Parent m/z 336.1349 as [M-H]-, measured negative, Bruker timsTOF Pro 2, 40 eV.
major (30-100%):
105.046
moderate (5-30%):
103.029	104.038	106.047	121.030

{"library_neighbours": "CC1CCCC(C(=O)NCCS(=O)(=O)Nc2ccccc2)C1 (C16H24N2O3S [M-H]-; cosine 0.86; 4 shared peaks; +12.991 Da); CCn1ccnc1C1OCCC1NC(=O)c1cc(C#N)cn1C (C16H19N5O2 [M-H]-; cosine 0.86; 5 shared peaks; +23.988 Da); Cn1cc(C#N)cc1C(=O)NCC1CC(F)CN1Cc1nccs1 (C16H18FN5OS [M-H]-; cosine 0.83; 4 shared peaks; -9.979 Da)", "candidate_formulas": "C19H19N3O3 (-1.4 ppm), C12H16FN9O2 (+3.2 ppm), C9H20ClF4N7 (+5.0 ppm), C17H24NO4P (-6.3 ppm), C20H17F2N3 (+9.3 ppm); 50 CHNOPSFCl formulas within 10 ppm", "formula": "C19H19N3O3", "precursor_ion": "C19H18N3O3-", "fragments": "121.030 C7H5O2-; 105.046 C6H5N2-; 104.038 C6H4N2-; 103.029 C6H3N2-", "groups": "amide, nitrile, benzene ring", "name": "4-cyano-N-[cyclopropyl(2,3-dihydro-1,4-benzodioxin-6-yl)methyl]-1-methyl-1H-pyrrole-2-carboxamide", "smiles": "Cn1cc(C#N)cc1C(=O)NC(c1ccc2c(c1)OCCO2)C1CC1"}
